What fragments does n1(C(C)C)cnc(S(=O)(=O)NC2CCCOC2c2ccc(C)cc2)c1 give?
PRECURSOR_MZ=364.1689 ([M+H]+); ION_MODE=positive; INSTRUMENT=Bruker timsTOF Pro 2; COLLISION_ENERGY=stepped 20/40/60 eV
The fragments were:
Abundant (over 30%): m/z 364.1699 [C18H26N3O3S+],190.0656,175.1128 [C12H15O+],105.0710 [C8H9+]
Less abundant (5 to 30%): m/z 213.1398,191.1313 [C12H17NO+],173.0970 [C12H13O+],173.0392,147.1053 [C10H13N+],146.0979 [C10H12N+],131.0816,130.9920 [C3H3N2O2S+],91.0552 [C7H7+]
Low abundance (up to 5%): m/z 171.0924,148.0184,103.0556 [C8H7+]
